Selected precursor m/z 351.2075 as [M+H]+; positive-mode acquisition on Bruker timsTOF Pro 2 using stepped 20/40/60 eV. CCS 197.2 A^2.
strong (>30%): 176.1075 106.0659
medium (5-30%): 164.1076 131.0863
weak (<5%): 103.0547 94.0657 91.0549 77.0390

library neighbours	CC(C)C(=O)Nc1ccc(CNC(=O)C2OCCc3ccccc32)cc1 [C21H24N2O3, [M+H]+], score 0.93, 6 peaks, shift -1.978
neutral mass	350.1994
formula	C22H26N2O2
fragments	176.1075 C11H14NO+, 164.1076 C10H14NO+, 131.0863 C10H11+, 106.0659 C7H8N+
smiles	CC(C)C(=O)Nc1ccc(CNC(=O)C2(c3ccccc3)CCC2)cc1
